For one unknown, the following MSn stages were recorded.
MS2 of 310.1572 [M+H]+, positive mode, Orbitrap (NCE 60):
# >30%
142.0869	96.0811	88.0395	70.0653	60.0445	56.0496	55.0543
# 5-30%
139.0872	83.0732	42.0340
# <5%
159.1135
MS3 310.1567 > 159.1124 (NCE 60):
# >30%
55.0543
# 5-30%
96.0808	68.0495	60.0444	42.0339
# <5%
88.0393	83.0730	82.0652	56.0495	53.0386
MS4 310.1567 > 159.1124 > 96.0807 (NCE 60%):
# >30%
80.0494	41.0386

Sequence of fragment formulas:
C15H21FN3O3+ -(C8H6FNO)-> C7H15N2O2+ -(CH5NO2)-> C6H10N+
formula	C15H20FN3O3
smiles	Cc1cc(F)cc(NC(=O)NC2CCN(CC(=O)O)CC2)c1
